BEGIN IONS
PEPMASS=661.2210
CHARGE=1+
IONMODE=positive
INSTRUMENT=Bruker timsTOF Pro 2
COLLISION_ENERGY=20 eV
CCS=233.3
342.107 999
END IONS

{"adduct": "[2M+Na]+", "neutral_mass": "319.1168", "formula": "C15H17N3O5", "fragments": "342.107 C15H17N3NaO5+"}
